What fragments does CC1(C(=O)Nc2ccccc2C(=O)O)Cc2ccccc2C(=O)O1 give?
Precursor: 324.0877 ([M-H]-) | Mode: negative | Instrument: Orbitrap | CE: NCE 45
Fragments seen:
136.0401 100
236.1082 54
92.0501 53
41.9980 45
117.0706 32
161.0605 19
158.0609 14
55.0184 8
145.0531 5
118.0294 3
191.0865 3
